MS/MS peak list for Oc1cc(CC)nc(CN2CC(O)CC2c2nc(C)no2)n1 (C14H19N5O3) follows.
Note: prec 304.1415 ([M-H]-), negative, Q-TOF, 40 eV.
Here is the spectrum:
Dominant (over 30%): 137.0724 [C7H9N2O-] / 202.0989 [C11H12N3O-]. Intermediate (5 to 30%): 122.0488 / 136.0645 / 164.0832 [C8H10N3O-]. Minor (up to 5%): 176.0836 [C9H10N3O-] / 105.0461 [C6H5N2-] / 109.0407 [C5H5N2O-].
